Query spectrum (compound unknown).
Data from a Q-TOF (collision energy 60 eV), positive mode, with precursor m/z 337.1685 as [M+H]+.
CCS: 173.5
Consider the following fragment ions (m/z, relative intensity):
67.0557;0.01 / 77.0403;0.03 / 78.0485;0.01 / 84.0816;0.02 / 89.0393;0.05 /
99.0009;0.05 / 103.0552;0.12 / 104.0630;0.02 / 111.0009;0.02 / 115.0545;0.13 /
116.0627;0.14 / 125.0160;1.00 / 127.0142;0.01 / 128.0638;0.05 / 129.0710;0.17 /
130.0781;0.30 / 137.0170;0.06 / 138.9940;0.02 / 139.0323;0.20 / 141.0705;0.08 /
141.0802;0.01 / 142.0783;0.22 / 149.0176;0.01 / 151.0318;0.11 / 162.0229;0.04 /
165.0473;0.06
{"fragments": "142.0783 C11H10+, 139.0323 C8H8Cl+, 130.0781 C10H10+, 129.0710 C10H9+, 125.0160 C7H6Cl+", "formula": "C18H25ClN2O2", "groups": "amide, secondary amine, benzene ring, piperidine, aryl chloride", "smiles": "CNC1CCN(C(=O)C2(c3ccccc3Cl)CCOCC2)CC1"}
